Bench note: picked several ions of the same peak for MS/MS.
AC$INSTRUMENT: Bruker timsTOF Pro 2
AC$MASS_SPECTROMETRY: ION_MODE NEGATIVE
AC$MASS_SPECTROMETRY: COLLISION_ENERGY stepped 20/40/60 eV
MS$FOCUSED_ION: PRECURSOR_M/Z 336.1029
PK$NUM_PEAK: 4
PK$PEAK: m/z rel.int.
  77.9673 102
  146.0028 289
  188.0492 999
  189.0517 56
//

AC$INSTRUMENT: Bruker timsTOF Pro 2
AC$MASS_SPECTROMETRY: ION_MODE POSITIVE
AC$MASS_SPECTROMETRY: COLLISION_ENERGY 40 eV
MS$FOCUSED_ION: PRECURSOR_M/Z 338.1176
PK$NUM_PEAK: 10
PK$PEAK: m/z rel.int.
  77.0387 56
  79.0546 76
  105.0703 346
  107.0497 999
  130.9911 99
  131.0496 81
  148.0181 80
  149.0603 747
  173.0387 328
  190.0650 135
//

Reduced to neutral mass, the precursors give 337.1102 from 336.1029 as [M-H]-; 337.1103 from 338.1176 as [M+H]+.
{"formula": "C15H19N3O4S", "fragments": "from the [M+H]+ precursor, 149.0603 C9H9O2+; 131.0496 C9H7O+; 130.9911 C3H3N2O2S+; 107.0497 C7H7O+; 105.0703 C8H9+", "smiles": "CC(C)n1cnc(S(=O)(=O)NCc2ccc(CC(=O)O)cc2)c1"}
